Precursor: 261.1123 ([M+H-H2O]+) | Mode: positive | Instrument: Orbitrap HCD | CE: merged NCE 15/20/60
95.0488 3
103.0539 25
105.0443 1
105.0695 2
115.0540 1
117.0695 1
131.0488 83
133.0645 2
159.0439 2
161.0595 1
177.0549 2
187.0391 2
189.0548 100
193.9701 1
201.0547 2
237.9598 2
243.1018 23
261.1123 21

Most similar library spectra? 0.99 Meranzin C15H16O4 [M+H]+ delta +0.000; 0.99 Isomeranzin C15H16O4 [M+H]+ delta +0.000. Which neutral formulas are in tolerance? C15H18O5 (+0.6 ppm), C8H15F5N4O (-3.6 ppm), C16H14N4O (-4.2 ppm); 11 CHNOPSFCl formulas within 5 ppm. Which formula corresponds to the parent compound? C15H18O5. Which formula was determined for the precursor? C15H17O4+. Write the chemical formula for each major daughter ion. 243.1018 C15H15O3+; 189.0548 C11H9O3+; 131.0488 C9H7O+; 103.0539 C8H7+. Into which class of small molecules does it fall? Coumarins and derivatives. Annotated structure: COc1ccc2ccc(=O)oc2c1CC(O)C(C)(C)O. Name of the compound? Meranzin.
